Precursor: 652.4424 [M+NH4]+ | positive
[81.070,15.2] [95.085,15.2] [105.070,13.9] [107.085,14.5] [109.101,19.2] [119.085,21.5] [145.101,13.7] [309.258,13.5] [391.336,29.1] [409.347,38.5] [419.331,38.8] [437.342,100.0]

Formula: C36H58O9
Biosynthesis-based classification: Terpenoids > Triterpenoids
State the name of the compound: Momordicoside L
Structure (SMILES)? CC(CC=CC(C)(C)O)C1CCC2(C)C3C(OC4OC(CO)C(O)C(O)C4O)C=C4C(CCC(O)C4(C)C)C3(C=O)CCC12C
Q: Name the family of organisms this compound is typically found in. Cucurbitaceae
Instrument: Orbitrap ID-X, MSn scans merged into one pseudo-MS2
Collision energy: stepped or merged NCE 15/20/40/60
